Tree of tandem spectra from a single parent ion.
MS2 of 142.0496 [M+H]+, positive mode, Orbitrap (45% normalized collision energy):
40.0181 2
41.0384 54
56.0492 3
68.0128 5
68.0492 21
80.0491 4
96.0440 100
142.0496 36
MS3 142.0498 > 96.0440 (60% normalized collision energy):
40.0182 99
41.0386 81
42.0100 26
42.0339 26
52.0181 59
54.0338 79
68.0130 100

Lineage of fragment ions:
C6H8NO3+ -(CH2O2)-> C5H6NO+
Suggest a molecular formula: C6H7NO3. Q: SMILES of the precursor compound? CCc1nc(C(=O)O)co1.
